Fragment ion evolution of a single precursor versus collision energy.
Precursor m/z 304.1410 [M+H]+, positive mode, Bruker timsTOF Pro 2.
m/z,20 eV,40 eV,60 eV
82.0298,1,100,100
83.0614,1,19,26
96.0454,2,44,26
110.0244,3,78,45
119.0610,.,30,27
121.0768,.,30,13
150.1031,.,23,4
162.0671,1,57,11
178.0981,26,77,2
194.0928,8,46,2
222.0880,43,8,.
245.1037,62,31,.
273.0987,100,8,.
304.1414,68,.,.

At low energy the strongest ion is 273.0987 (C13H13N4O3+), but at high energy 82.0298 (C4H4NO+) outgrows it.
fragments	273.0987 C13H13N4O3+; 245.1037 C12H13N4O2+; 222.0880 C10H12N3O3+; 194.0928 C9H12N3O2+; 178.0981 C9H12N3O+; 162.0671 C8H8N3O+; 150.1031 C8H12N3+; 121.0768 C7H9N2+
formula	C14H17N5O3
smiles	Cc1cc(C(=O)NC2CC(=O)N(C)C2c2ccnn2C)on1
